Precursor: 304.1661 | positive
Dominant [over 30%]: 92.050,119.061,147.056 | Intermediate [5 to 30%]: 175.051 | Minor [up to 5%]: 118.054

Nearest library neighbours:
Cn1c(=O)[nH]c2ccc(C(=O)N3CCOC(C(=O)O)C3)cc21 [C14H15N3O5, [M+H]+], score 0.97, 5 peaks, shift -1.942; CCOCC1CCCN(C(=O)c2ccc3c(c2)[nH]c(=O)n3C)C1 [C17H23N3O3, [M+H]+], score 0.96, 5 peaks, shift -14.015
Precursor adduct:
[M+H]+
Formula:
C16H21N3O3
Write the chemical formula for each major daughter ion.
175.051 C9H7N2O2+; 147.056 C8H7N2O+; 119.061 C7H7N2+; 92.050 C6H6N+
Key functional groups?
amide; benzene ring; imidazole
Annotated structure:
CCN(CC1CCCO1)C(=O)c1ccc2c(c1)[nH]c(=O)n2C
MS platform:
Bruker timsTOF Pro 2
Energy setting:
60 eV
